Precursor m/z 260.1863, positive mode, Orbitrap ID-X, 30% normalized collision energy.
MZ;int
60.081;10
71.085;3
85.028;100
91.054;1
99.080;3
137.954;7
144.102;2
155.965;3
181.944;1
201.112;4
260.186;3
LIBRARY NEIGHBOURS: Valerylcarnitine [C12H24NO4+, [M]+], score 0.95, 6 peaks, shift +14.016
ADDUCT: [M]+
FORMULA: C13H26NO4+
NEUTRAL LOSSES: C3H9N (trimethylamine) to 201.112
CLASS: Lipids and lipid-like molecules > Fatty Acyls > Fatty acid esters
SMILES: CCCCCC(=O)OC(CC(=O)O)C[N+](C)(C)C
NAME: (R)-3-CARBOXY-2-(HEXANOYLOXY)-N,N,N-TRIMETHYLPROPAN-1-AMINIUM
REPORTED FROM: Homo sapiens
